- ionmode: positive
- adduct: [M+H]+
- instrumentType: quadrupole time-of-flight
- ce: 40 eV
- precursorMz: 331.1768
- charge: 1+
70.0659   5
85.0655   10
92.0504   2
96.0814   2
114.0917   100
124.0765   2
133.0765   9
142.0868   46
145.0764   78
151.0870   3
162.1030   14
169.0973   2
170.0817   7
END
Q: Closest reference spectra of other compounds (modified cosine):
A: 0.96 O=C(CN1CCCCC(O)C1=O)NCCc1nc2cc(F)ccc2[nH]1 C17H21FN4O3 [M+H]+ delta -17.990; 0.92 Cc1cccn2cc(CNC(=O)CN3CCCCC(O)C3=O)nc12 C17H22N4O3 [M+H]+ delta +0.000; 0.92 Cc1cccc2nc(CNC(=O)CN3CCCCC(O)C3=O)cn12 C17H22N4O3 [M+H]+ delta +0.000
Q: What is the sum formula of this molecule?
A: C17H22N4O3
Q: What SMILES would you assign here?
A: O=C(CN1CCCCC(O)C1=O)NCCc1nc2ccccc2[nH]1
